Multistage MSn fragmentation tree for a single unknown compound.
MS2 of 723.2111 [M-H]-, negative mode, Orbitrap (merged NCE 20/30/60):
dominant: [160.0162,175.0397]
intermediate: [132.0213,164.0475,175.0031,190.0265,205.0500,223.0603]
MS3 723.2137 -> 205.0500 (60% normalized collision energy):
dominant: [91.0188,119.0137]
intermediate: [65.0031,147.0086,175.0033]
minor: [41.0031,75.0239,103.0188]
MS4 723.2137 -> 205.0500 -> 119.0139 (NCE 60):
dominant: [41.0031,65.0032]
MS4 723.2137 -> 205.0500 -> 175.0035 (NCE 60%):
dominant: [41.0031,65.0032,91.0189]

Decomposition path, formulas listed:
C33H39O18- -(C22H30O14)-> C11H9O4- -(C4H6O2)-> C7H3O2-
C33H39O18- -(C22H30O14)-> C11H9O4- -(C2H6)-> C9H3O4-
Question: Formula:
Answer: C33H40O18
Question: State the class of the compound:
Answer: Phenylpropanoids and polyketides > Cinnamic acids and derivatives > Hydroxycinnamic acids and derivatives
Question: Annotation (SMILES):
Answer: COc1cc(C=CC(=O)OC2C(OC(=O)C=Cc3cc(OC)c(O)c(OC)c3)OC(COC3OC(CO)C(O)C(O)C3O)C(O)C2O)ccc1O
Question: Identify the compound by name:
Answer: 1-Sinapoyl-2-feruloylgentiobiose
